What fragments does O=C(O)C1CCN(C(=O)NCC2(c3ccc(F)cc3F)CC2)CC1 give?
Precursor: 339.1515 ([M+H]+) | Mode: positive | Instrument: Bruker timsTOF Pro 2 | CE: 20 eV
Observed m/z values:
# big peaks [above 30% of base peak]
130.0869 [C6H12NO2+], 156.0661 [C7H10NO3+], 339.1520 [C17H21F2N2O3+]
# mid-size peaks [5-30%]
84.0807 [C5H10N+], 112.0761 [C6H10NO+], 128.0711 [C6H10NO2+], 184.0937 [C10H12F2N+]
# small peaks [below 5%]
110.0606 [C6H8NO+], 167.0670 [C10H9F2+], 173.0927 [C7H13N2O3+]
CCS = 175.9
